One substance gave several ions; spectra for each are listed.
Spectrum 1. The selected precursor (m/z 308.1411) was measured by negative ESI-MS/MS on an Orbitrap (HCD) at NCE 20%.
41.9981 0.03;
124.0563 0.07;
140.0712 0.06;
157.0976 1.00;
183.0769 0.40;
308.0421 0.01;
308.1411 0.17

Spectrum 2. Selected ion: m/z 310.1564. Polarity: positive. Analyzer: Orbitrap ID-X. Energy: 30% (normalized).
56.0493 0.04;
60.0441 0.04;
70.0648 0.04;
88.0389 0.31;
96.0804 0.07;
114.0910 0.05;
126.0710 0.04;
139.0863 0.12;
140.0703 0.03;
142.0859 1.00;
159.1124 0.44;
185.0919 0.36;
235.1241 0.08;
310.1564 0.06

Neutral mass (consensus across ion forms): 309.1484 from 308.1411 as [M-H]-; 309.1491 from 310.1564 as [M+H]+
formula	C15H20FN3O3
fragments	from the [M+H]+ precursor, 185.0919 C8H13N2O3+, 159.1124 C7H15N2O2+, 142.0859 C7H12NO2+, 139.0863 C7H11N2O+, 88.0389 C3H6NO2+
smiles	Cc1cc(F)cc(NC(=O)NC2CCN(CC(=O)O)CC2)c1
